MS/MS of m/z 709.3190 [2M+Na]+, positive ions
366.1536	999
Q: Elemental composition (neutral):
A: C17H21N5O3
Q: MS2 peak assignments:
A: 366.1536 C17H21N5NaO3+
Q: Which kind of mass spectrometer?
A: Bruker timsTOF Pro 2
Q: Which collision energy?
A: 20/40/60 eV combined
Q: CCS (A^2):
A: 253.0
